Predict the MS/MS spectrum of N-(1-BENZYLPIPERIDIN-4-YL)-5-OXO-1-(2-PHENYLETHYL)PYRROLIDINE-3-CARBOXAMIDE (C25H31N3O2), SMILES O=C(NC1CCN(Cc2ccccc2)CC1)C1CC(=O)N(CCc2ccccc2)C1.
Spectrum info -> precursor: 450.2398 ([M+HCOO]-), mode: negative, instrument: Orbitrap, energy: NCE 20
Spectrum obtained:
        mz  rel. int. Annotation
================================
    44.998        100
   300.171         13 C17H22N3O2-
   404.234         11 C25H30N3O2-
   189.077          3
